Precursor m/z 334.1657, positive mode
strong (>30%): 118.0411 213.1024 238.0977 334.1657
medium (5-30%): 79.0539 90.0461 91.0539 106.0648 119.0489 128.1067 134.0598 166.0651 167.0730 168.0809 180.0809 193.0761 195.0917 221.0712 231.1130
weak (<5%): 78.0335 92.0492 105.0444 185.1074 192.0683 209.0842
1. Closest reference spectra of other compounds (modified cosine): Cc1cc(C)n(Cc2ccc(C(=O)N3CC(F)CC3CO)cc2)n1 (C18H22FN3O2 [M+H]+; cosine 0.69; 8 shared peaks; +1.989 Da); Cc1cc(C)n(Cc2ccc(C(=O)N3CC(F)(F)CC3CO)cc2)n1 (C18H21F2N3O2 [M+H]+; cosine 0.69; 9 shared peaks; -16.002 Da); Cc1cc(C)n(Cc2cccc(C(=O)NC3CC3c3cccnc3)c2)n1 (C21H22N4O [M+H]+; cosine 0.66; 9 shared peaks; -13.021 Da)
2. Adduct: [M+H]+
3. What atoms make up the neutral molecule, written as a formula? C19H19N5O
4. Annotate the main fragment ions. 238.0977 C14H12N3O+, 213.1024 C13H13N2O+, 90.0461 C7H6+
5. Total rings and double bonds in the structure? 13
6. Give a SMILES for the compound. Cc1cc(C)n(Cc2cccc(C(=O)NN=Cc3cccnc3)c2)n1
7. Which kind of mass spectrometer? Orbitrap ID-X
8. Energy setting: NCE 20/30/60 merged
